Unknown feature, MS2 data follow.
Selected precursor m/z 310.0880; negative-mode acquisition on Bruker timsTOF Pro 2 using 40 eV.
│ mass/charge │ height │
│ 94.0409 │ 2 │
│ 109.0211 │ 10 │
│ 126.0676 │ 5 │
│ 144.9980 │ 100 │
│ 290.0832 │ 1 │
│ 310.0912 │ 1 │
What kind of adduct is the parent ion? [M-H]-. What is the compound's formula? C13H15ClFN5O. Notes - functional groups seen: methoxy; pyridine; aryl fluoride; aryl chloride. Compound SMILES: COCc1nc2n(n1)CC(Nc1c(F)cncc1Cl)CC2.
